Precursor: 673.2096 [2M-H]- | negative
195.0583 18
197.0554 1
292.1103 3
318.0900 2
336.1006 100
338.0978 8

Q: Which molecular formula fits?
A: C17H20ClNO4
Q: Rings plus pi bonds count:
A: 8
Q: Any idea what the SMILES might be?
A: C1(C(=O)O)CC1C(=O)NCC1(c2cccc(Cl)c2)CCOCC1
Q: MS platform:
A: Bruker timsTOF Pro 2
Q: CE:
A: 20/40/60 eV combined
Q: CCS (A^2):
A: 247.1
